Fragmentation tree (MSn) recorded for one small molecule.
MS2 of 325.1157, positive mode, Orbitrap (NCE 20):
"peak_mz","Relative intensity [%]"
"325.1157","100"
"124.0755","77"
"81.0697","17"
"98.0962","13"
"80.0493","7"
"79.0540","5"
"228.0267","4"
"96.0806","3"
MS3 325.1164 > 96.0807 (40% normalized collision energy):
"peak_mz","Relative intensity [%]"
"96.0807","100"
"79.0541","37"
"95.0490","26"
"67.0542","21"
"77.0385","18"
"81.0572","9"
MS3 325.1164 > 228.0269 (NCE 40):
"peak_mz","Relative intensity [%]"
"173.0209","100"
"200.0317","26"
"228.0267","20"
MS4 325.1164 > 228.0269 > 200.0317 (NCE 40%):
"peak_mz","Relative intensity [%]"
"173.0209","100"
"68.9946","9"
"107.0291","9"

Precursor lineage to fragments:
C16H16F3N2O2+ -(C10H6F3NO2)-> C6H10N+
C16H16F3N2O2+ -(C6H11N)-> C10H5F3NO2+ -(CO)-> C9H5F3NO+
ADDUCT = [M+H]+
FORMULA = C16H15F3N2O2
SMILES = O=C(c1cc2ccc(OC(F)(F)F)cc2[nH]1)N1CC2CCC1C2
